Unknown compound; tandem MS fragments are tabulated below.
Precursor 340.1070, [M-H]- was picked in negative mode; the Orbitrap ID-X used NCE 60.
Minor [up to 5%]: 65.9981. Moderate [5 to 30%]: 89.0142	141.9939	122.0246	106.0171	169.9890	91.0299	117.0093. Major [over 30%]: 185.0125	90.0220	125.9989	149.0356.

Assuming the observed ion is [M-H]-, M is 340.1070 + 1.0073 = 341.1143 Da.
Elemental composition C15H20ClN3O4 (+0.1 ppm, RDBE 7), picked from 29 formulas within 5 ppm.
Taking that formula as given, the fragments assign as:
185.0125 C7H6ClN2O2-, loss of C8H13NO2
149.0356 C7H5N2O2-, loss of C8H14ClNO2
125.9989 C5H3ClN2-, loss of C10H16NO4
90.0220 C5H2N2-, loss of C10H17ClNO4
89.0142 C5HN2-, loss of C10H18ClNO4
Rough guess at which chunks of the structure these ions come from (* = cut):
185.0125 *Nc1cnc(C(=O)OC)c(Cl)c1
149.0356 *Nc1cnc(C(=O)OC)c(*)c1
125.9989 *Nc1cnc(*)c(Cl)c1
The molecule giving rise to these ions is N(CC1CCCC(C)O1)C(=O)Nc1cnc(C(=O)OC)c(Cl)c1 (C15H20ClN3O4).
